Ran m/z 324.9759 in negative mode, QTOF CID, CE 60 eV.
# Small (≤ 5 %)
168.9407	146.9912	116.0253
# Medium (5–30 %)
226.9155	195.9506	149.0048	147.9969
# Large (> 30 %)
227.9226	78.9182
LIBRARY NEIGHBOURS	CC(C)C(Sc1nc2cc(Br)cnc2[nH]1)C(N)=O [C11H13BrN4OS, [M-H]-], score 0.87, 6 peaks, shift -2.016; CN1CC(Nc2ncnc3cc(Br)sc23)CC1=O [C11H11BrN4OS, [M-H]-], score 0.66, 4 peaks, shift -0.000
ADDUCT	[M-H]-
FORMULA	C11H11BrN4OS
FRAGMENTS	227.9226 C6H3BrN3S-, 195.9506 C6H3BrN3-, 147.9969 C6H2N3S-, 116.0253 C6H2N3-, 78.9182 Br-
SMILES	c1nc2[nH]c(SC3CCN(C)C3=O)nc2cc1Br
